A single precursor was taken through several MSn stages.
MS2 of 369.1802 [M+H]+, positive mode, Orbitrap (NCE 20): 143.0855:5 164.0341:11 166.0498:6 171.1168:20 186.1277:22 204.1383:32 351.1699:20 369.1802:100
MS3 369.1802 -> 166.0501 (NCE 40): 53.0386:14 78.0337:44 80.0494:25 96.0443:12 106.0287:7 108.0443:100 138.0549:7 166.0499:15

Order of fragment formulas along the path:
C21H25N2O4+ -(C13H17NO)-> C8H8NO3+
1. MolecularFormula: C21H24N2O4
2. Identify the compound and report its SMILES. COC(=O)c1cncc(C(=O)N2CCC(C(O)c3ccccc3C)CC2)c1
